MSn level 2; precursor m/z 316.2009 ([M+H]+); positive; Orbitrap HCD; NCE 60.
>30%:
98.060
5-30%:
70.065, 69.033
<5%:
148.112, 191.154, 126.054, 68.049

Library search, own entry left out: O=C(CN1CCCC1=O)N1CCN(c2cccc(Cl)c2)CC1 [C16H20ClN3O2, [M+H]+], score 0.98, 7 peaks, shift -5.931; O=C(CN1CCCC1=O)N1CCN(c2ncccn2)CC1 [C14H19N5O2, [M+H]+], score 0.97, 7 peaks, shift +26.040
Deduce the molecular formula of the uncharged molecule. C18H25N3O2
Seeing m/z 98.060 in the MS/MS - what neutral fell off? C13H18N2O
Into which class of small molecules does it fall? Organoheterocyclic compounds > Diazinanes > Piperazines
Candidate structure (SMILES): Cc1cccc(C)c1N1CCN(C(=O)CN2CCCC2=O)CC1
